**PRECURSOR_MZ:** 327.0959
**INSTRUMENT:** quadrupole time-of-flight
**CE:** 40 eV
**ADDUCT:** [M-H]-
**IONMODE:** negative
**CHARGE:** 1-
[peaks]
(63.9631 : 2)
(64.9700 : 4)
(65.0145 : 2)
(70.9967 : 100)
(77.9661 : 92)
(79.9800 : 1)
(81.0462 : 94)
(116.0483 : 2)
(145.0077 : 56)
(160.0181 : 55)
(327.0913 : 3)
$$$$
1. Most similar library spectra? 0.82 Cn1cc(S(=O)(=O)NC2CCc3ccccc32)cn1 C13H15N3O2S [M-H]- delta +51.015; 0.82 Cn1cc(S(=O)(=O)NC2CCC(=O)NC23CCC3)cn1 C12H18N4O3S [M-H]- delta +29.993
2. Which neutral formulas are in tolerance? C11H14F2N8S (+0.5 ppm), C21H16N2S (-0.7 ppm), C15H15F3N2O3 (-0.9 ppm), C13H20N4O2S2 (+1.2 ppm), C24H12N2 (+9.5 ppm); 72 CHNOPSFCl formulas within 10 ppm
3. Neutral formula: C13H20N4O2S2
4. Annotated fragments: 145.0077 C4H5N2O2S-, 81.0462 C4H5N2-, 77.9661 NO2S-
5. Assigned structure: Cn1cc(S(=O)(=O)NCCc2csc(C(C)(C)C)n2)cn1
